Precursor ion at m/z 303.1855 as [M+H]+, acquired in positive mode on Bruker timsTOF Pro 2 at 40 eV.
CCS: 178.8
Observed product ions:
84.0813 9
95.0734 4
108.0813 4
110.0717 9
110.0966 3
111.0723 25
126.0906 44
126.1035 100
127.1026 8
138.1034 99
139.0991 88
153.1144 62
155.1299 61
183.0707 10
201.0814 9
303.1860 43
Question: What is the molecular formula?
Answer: C13H26N4O2S
Question: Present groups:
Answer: sulfonamide
Question: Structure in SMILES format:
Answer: CC(C)c1nnc(CNS(=O)(=O)CCC(C)(C)C)n1C
